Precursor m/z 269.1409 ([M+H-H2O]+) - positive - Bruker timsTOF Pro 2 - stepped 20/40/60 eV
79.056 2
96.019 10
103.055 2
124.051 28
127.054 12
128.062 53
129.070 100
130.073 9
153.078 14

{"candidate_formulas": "C15H18N4O2 (+4.2 ppm), C12H22ClF3N2 (+6.4 ppm), C10H18F4N4O (+8.8 ppm), C12H19F5N2 (-9.3 ppm), C20H18N2 (-9.8 ppm); 24 CHNOPSFCl formulas within 10 ppm", "formula": "C15H18N4O2", "precursor_ion": "C15H17N4O+", "smiles": "c1cccc2c1CC(O)(CNC(=O)c1cnnn1CC)C2"}
